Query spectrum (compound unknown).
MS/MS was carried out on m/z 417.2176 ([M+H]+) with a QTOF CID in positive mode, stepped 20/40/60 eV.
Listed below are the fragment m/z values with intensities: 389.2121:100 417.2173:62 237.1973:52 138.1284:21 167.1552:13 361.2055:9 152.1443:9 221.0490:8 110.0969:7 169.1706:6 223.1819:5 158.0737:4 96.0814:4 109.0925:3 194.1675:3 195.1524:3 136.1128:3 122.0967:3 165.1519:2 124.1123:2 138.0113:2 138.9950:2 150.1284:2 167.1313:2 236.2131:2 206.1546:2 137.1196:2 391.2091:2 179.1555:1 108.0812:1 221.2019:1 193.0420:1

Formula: C21H29ClN6O
Smiles: CCC(C(=O)N1CCCC2(CCN(C)CC2)C1)n1nnc(-c2ccc(Cl)cc2)n1
